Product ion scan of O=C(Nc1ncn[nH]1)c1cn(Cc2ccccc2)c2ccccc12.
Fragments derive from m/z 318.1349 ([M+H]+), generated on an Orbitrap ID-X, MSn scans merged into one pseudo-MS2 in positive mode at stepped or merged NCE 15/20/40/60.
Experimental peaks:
s [over 30%]: m/z 234.0914 [C16H12NO+] / 91.0540 [C7H7+] / 65.0385
w [up to 5%]: m/z 63.0229 / 51.0230 / 41.0386
